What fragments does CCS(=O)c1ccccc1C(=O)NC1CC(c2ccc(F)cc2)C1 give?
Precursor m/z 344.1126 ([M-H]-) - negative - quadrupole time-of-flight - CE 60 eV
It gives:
148.023;1000 [C8H6NS-], 148.994;737 [C7H3NOS-], 176.017;614 [C9H6NOS-], 96.004;595 [C5H4S-], 150.001;562 [C7H4NOS-], 123.999;552 [C6H4OS-], 119.049;433, 120.999;433 [C6H3NS-]
